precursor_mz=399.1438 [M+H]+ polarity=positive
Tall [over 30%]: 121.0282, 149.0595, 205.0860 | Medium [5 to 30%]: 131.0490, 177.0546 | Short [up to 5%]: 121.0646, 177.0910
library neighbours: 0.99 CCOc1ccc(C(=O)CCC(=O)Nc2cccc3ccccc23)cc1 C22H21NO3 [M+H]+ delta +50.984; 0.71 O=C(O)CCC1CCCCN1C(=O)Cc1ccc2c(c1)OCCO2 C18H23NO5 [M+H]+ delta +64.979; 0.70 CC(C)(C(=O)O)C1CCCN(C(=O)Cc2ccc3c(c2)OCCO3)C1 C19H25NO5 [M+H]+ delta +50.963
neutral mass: 398.1366
formula: C22H22O7
fragments: 205.0860 C12H13O3+; 177.0546 C10H9O3+; 149.0595 C9H9O2+; 131.0490 C9H7O+; 121.0282 C7H5O2+
smiles: c1c(C(=O)COC(=O)CCC(=O)c2ccc(OCC)cc2)ccc2c1OCCO2
instrument: Orbitrap ID-X
collision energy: merged NCE 15/20/60
